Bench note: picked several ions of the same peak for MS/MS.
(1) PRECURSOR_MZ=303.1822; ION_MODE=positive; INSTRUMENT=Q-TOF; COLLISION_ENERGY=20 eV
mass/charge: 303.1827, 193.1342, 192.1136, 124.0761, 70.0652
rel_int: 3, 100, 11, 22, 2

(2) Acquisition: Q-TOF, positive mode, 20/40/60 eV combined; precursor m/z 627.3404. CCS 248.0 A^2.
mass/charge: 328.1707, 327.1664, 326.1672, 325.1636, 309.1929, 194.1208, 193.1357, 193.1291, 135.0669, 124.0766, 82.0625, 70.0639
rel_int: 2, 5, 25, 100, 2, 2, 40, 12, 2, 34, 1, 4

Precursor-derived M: 302.1749 from 303.1822 as [M+H]+; 302.1756 from 627.3404 as [2M+Na]+.
FORMULA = C16H22N4O2
FRAGMENTS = from the [M+H]+ precursor, 193.1342 C11H17N2O+; 192.1136 C10H14N3O+; 124.0761 C7H10NO+
SMILES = CC(C)c1cnc(CN2CCCC2c2noc(C3CC3)n2)o1
